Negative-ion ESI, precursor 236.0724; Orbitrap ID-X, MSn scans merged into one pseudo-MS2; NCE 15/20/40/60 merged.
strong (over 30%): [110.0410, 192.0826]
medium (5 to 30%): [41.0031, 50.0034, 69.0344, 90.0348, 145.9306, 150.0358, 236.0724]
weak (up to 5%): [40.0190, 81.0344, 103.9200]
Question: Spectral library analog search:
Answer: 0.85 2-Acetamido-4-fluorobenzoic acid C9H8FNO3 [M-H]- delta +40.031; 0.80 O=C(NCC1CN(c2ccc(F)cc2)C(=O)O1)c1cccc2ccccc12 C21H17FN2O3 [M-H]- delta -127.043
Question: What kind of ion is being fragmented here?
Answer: [M-H]-
Question: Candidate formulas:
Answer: C10H14F3NS (-1.0 ppm), C7H13ClFN5O (+1.7 ppm), C12H12FNO3 (-1.9 ppm), C6H13FN5O2P (+2.5 ppm); 8 CHNOPSFCl formulas within 5 ppm
Question: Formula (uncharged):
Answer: C12H12FNO3
Question: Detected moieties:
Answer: carboxylic acid; lactam; benzene ring; aryl fluoride
Question: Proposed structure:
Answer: O=C(O)C1CCC(=O)N(c2cccc(F)c2)C1
